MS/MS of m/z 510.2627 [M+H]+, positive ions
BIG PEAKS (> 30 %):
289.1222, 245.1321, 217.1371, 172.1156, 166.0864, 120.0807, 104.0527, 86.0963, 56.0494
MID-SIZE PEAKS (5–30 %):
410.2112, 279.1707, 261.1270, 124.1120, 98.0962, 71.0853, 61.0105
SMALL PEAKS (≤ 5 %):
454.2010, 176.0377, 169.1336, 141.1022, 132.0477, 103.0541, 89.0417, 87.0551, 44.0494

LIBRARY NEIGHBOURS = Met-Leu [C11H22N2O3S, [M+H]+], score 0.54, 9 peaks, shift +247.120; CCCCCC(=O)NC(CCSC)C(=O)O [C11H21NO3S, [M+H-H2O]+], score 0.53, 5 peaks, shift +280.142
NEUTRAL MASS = 509.2560
CANDIDATE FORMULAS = C25H39N3O6S (-1.0 ppm), C17H41ClFN7O5S (-1.6 ppm), C22H40ClF4NO5 (+4.5 ppm); 108 CHNOPSFCl formulas within 5 ppm
FORMULA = C25H39N3O6S
DIAGNOSTIC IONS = 120.0807 = phenylalanine immonium; 86.0963 = leucine/isoleucine immonium
CLASS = Organic acids and derivatives > Carboxylic acids and derivatives > Amino acids, peptides, and analogues
GROUPS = carboxylic acid, amide, carbamate, thioether, benzene ring
SMILES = CSCCC(NC(=O)OC(C)(C)C)C(=O)NC(CC(C)C)C(=O)NC(Cc1ccccc1)C(=O)O
NAME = Boc-Met-Leu-Phe-OH
INSTRUMENT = Orbitrap ID-X
COLLISION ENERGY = stepped or merged NCE 15/20/60
